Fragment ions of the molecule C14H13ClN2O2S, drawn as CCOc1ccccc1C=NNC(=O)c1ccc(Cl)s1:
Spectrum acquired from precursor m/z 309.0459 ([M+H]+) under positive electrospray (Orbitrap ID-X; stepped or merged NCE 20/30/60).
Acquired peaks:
65.038 <19>(C5H5+)  91.054 <7>(C7H7+)  92.049 <9>(C6H6N+)  107.049 <12>(C7H7O+)  111.044 <11>  120.044 <51>(C7H6NO+)  144.951 <100>(C5H2ClOS+)  158.977 <9>(C5H4ClN2S+)  163.050 <12>(C8H7N2O2+)  170.955 <17>  188.966 <13>  191.081 <14>(C10H11N2O2+)  203.004 <38>  281.015 <9>(C12H10ClN2O2S+)  309.046 <72>(C14H14ClN2O2S+).
